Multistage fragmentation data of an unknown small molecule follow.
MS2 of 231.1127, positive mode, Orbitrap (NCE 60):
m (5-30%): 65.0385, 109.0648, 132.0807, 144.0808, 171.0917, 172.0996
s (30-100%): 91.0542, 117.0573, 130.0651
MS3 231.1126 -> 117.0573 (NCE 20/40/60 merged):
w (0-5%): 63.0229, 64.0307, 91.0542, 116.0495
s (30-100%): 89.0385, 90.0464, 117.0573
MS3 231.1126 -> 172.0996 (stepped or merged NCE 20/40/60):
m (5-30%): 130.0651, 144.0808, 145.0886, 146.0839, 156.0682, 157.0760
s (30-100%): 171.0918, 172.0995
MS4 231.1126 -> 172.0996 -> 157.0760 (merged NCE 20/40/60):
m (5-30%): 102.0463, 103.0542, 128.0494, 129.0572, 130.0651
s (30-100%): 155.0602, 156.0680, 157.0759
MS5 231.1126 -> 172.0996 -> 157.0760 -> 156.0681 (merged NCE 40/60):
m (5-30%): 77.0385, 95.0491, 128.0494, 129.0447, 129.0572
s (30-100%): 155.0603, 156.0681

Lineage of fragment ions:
C13H15N2O2+ -(C2H3O2)-> C11H12N2+ -(CH3)-> C10H9N2+ -(H)-> C10H8N2+
ADDUCT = [M+H]+
FORMULA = C13H14N2O2
SMILES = C(C)c1c(C(=O)O)cnn1-c1cccc(C)c1
